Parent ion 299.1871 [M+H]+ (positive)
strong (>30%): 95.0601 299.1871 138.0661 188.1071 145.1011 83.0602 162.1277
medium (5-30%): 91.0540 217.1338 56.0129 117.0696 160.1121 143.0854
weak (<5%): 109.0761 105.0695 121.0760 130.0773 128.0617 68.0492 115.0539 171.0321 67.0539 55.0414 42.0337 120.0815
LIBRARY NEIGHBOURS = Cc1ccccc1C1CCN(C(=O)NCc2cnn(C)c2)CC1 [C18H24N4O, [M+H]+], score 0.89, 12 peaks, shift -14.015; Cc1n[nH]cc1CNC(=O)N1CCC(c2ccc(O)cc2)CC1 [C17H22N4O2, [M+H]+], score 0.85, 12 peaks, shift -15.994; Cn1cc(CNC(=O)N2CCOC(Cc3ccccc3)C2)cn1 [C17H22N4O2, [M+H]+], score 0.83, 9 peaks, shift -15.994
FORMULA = C17H22N4O
SMILES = Cn1nccc1CNC(=O)N1CCC(Cc2ccccc2)C1
INSTRUMENT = Orbitrap ID-X
COLLISION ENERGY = merged NCE 20/30/60
